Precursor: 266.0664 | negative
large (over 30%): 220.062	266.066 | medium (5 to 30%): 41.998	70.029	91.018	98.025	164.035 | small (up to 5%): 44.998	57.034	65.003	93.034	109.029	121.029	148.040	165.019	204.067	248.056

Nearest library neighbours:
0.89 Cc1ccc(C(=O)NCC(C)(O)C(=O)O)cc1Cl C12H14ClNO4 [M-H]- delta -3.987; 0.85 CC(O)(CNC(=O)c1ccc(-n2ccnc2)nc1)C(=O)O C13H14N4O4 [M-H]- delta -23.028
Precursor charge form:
[M-H]-
Proposed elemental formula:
C12H13NO6
Formula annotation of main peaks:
220.062 C11H10NO4-, 164.035 C8H6NO3-, 91.018 C6H3O-, 70.029 C3H4NO-, 41.998 CNO-
Determine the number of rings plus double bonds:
7
Compound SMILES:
CC(O)(CNC(=O)c1ccc2c(c1)OCO2)C(=O)O
MS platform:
Orbitrap ID-X
Energy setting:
merged NCE 20/30/60
